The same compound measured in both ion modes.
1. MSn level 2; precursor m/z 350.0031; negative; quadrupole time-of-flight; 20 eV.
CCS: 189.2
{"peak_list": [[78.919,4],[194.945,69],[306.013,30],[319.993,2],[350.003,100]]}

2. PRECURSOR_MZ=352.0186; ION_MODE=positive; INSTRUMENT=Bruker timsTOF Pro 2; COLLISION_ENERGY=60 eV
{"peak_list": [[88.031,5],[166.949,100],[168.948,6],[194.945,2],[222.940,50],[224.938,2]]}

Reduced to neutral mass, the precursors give 351.0104 from 350.0031 as [M-H]-, 351.0113 from 352.0186 as [M+H]+.
Q: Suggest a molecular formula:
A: C15H14BrNO4
Q: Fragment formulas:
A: from the [M+H]+ precursor, 222.940 C9H4BrO2+, 166.949 C7H4Br+, 88.031 C7H4+
Q: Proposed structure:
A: CC1(C(=O)O)CCN(C(=O)c2cc3cccc(Br)c3o2)C1
